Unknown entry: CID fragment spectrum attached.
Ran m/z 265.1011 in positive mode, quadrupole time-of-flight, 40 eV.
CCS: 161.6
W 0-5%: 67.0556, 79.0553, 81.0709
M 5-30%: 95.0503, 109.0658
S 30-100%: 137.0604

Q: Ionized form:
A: [M+H]+
Q: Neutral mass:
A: 264.0932
Q: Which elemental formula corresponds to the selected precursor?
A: C13H17N2O2S+
Q: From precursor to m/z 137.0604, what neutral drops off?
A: C5H8N2S
Q: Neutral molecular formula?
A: C13H16N2O2S
Q: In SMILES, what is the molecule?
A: Cc1csc(CNC(=O)c2c(C)oc(C)c2C)n1
Q: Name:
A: 2,4,5-trimethyl-N-[(4-methyl-1,3-thiazol-2-yl)methyl]furan-3-carboxamide
